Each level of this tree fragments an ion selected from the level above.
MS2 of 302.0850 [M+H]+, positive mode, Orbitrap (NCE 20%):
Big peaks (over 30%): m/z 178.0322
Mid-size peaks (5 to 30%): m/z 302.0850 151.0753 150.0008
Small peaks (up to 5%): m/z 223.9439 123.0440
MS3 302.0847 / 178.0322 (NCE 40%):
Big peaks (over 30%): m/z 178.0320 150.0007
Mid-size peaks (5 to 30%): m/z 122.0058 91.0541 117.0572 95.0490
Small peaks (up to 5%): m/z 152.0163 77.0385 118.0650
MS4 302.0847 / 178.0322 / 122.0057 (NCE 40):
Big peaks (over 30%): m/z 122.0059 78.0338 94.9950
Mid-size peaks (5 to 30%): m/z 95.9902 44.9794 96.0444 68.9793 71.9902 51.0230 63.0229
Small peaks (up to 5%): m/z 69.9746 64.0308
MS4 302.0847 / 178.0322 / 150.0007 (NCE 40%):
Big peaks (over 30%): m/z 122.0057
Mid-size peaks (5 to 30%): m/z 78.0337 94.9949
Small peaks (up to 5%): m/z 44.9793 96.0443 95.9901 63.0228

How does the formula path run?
C16H16NO3S+, minus C7H8O2 gives C9H8NOS+, minus C3H4O gives C6H4NS+
C16H16NO3S+, minus C7H8O2 gives C9H8NOS+, minus C2H4 gives C7H4NOS+
1. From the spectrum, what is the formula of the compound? C16H15NO3S
2. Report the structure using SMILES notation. COc1ccccc1OCCSc1nc2ccccc2o1
3. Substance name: 2-(2-benzoxazol-2-ylthioethoxy)-1-methoxybenzene
